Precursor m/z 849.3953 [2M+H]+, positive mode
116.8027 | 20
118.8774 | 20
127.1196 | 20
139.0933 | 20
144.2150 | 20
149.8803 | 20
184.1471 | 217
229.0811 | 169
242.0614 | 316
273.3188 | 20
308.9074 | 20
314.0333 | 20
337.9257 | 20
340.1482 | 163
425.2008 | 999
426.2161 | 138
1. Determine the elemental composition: C23H28N4O2S
2. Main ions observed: 425.2008 C23H29N4O2S+, 340.1482 C19H22N3OS+
3. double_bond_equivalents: 12
4. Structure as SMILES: Cc1ccc(Sc2ncccc2C(=O)N2CCN(CC(=O)NC3CC3)CC2)c(C)c1
5. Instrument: Bruker timsTOF Pro 2
6. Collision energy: stepped 20/40/60 eV
7. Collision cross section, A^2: 287.1
